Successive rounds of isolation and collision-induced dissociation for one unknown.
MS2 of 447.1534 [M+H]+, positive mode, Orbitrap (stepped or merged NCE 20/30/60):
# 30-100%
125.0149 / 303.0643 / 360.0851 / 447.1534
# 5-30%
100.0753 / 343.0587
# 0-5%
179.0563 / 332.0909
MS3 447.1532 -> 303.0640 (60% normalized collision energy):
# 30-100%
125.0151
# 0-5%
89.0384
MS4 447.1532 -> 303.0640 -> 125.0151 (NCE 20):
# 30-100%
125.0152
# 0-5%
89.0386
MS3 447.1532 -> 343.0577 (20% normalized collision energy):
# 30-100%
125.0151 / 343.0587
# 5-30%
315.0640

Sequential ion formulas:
C20H24ClN6O4+ -(C6H12N2O2)-> C14H12ClN4O2+ -(C7H6N4O2)-> C7H6Cl+
Question: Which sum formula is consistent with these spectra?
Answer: C20H23ClN6O4
Question: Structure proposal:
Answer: Cn1c(=O)n(Cc2ccc(Cl)cc2)c(=O)c2c1nc(CN1CCOCC1)n2CC(N)=O
